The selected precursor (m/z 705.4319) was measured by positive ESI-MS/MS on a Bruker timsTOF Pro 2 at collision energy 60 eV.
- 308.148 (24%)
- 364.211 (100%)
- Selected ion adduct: [2M+Na]+
- State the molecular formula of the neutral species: C19H27N5O
- Note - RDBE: 9
- Proposed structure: CC(C)(C)n1nc(C2CC2)cc1C(=O)N1CCCC1Cn1cccn1
